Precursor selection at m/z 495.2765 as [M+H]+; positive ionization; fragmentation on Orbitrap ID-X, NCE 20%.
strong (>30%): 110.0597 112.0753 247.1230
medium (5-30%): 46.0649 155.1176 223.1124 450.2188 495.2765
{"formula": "C31H34N4O2", "smiles": "C(C)C(=C(c1ccc(OCCNCC=CC(=O)N(C)C)cc1)c1ccc2[nH]ncc2c1)c1ccccc1"}
